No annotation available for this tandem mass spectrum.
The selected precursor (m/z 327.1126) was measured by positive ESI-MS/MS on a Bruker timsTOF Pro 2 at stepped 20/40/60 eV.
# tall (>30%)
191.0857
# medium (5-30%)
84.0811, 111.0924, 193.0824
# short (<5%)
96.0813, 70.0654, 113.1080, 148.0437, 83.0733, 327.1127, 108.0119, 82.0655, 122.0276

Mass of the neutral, [M+H]+ basis: 327.1126 - 1.0073 = 326.1053 Da
Accurate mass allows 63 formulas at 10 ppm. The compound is C13H18N4O4S (+1.4 ppm, 7 rings plus double bonds).
Fragment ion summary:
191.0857 C7H15N2O2S+, loss of C6H4N2O2
111.0924 C6H11N2+, loss of C7H8N2O4S
96.0813 C6H10N+, loss of C7H9N3O4S
84.0811 C5H10N+, loss of C8H9N3O4S; tetrahydropyridinium (piperidine type)
The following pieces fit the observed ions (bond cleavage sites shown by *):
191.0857 *CN1CCCC(NS(C)(=O)=O)C1
111.0924 *CN1CCCC(N*)C1
96.0813 *CN1CCCC(*)C1
84.0811 *C1CCCN(*)C1
Match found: C13H18N4O4S / CS(=O)(=O)NC1CCCN(Cc2nc(-c3ccco3)no2)C1
Can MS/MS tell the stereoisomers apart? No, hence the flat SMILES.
